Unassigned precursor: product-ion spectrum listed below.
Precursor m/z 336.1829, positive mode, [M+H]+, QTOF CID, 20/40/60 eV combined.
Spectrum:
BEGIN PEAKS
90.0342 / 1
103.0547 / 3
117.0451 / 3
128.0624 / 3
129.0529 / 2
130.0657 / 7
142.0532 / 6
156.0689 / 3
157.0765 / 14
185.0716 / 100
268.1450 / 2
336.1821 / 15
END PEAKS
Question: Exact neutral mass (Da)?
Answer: 335.1746
Question: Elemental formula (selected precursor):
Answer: C19H22N5O+
Question: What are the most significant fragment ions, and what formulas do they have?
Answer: 185.0716 C11H9N2O+; 157.0765 C10H9N2+; 130.0657 C9H8N+
Question: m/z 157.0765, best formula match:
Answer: C10H9N2+
Question: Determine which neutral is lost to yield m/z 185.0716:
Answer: C8H13N3
Question: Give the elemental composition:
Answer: C19H21N5O
Question: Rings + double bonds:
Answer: 12
Question: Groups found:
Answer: amide, benzene ring, piperidine, pyrazole
Question: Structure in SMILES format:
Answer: Cc1cnn(-c2ccc(C(=O)N3CCCC(n4cccn4)C3)cc2)c1
